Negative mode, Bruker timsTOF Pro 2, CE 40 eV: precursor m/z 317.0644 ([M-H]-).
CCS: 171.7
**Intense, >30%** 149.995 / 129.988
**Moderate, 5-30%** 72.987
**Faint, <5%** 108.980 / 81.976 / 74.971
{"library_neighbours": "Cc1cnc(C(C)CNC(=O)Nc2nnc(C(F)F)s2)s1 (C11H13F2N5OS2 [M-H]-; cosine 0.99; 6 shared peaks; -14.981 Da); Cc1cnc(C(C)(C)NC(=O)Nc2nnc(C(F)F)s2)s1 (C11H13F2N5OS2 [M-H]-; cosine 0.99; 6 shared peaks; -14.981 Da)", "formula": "C10H12F2N6O2S", "fragments": "149.995 C3H2F2N3S-; 129.988 C3HFN3S-", "rdbe": "7", "name": "1-[5-(difluoromethyl)-1,3,4-thiadiazol-2-yl]-3-[2-(3-methyl-1,2,4-oxadiazol-5-yl)propan-2-yl]urea", "smiles": "Cc1noc(C(C)(C)NC(=O)Nc2nnc(C(F)F)s2)n1"}
